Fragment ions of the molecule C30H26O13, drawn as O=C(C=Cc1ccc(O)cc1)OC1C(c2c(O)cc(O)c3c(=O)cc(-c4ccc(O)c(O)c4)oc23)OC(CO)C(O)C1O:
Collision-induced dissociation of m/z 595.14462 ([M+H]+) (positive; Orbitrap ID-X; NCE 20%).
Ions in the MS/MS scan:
{147.04334; 35 = C9H7O2+ / 287.05455; 5 = C15H11O6+ / 309.09652; 3 = C15H17O7+ / 329.06487; 4 = C17H13O7+ / 431.09726; 6 = C21H19O10+ / 449.10760; 11 = C21H21O11+ / 475.10210; 6 = C26H19O9+ / 595.14459; 100 = C30H27O13+}
